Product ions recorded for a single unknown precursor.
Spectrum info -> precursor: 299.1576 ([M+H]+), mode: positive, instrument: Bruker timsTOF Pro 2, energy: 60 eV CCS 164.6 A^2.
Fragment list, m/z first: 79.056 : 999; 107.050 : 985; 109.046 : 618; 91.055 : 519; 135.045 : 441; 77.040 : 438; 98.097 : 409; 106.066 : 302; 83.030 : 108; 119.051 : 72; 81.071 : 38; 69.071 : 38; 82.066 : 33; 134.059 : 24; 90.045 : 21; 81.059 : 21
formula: C15H20F2N2O2
smiles: CC1(NC(=O)Cc2ccccc2OC(F)F)CCNCC1
